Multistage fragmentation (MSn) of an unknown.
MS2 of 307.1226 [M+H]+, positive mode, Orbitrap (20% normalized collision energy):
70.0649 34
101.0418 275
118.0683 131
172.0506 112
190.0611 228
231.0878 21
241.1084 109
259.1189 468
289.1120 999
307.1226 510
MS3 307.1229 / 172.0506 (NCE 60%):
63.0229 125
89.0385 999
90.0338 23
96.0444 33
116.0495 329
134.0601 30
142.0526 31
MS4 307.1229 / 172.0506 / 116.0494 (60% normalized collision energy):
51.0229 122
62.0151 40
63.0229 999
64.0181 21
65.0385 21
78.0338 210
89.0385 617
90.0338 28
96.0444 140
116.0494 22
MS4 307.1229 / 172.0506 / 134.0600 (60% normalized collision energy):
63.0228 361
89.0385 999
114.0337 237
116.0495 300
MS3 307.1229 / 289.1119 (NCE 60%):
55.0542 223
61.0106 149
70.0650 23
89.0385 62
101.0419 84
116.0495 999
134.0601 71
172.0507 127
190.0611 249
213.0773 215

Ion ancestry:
C14H19N4O2S+, minus C5H13NOS gives C9H6N3O+, minus CN2O gives C8H6N+
C14H19N4O2S+, minus H2O gives C14H17N4OS+
FORMULA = C14H18N4O2S
SMILES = CSCCC(CO)NC(=O)c1cc(-c2ccccn2)n[nH]1
